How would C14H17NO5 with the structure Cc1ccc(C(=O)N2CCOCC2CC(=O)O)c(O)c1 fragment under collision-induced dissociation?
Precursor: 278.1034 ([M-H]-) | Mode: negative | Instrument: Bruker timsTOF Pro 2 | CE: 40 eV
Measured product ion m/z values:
x:107.0495 height:999 annotation:C7H7O-
x:176.0715 height:661 annotation:C10H10NO2-
x:132.0449 height:164 annotation:C8H6NO-
x:101.0237 height:116 annotation:C4H5O3-
x:192.0664 height:109 annotation:C10H10NO3-
x:144.0658 height:89 annotation:C6H10NO3-
x:149.0609 height:88 annotation:C9H9O2-
x:146.0610 height:85 annotation:C9H8NO-
Collision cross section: 172.6
